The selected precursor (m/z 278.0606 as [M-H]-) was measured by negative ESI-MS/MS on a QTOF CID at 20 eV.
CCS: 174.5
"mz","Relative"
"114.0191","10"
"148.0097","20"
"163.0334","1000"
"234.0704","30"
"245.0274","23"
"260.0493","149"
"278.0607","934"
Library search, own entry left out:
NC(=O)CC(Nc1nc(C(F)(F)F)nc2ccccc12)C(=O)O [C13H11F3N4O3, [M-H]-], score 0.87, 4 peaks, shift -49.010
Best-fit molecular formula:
C12H13N3O3S
Formula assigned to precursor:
C12H12N3O3S-
Which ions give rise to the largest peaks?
260.0493 C12H10N3O2S-, 234.0704 C11H12N3OS-, 163.0334 C8H7N2S-
Parent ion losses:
H2O (water) to 260.0493; CO2 (carbon dioxide) to 234.0704
Which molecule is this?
(2R)-2-{[1-methyl-3-(thiophen-2-yl)-1H-pyrazol-4-yl]formamido}propanoic acid
Proposed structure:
CC(NC(=O)c1cn(C)nc1-c1cccs1)C(=O)O
